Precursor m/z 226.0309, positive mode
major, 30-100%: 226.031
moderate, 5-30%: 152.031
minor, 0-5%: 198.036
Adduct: [M+H]+
Neutral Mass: 225.0237
Formula: C10H5F2NO3
Groups: carboxylic acid, benzene ring, aryl fluoride
Smiles: O=C(O)c1coc(-c2c(F)cccc2F)n1
Instrument: Orbitrap ID-X
Collision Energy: NCE 20
